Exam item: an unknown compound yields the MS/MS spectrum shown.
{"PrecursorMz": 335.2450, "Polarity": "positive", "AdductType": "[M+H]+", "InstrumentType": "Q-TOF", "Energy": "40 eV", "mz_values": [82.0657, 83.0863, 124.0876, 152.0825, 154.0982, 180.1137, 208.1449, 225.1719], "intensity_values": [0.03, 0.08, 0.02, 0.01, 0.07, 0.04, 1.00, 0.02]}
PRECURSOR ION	C18H31N4O2+
FORMULA	C18H30N4O2
SMILES	CC(C)(C)c1nc(N2CCC(NC(=O)CC3CCCC3)CC2)no1
NAME	N-[1-(5-tert-butyl-1,2,4-oxadiazol-3-yl)piperidin-4-yl]-2-cyclopentylacetamide
